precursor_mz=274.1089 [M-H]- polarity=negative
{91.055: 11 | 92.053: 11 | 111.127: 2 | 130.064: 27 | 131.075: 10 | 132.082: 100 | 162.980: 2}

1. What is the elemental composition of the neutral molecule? C15H17NO4
2. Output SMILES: O=C(Nc1ccc(C2CC2C(=O)O)cc1)C1CCOC1
3. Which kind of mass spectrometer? Bruker timsTOF Pro 2
4. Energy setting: 60 eV
5. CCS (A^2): 181.5
